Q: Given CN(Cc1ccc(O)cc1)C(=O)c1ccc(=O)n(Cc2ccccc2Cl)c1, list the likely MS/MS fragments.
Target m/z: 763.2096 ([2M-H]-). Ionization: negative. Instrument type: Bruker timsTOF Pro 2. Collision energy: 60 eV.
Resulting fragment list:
218.0375 6
239.0823 17
273.0430 72
275.0593 100
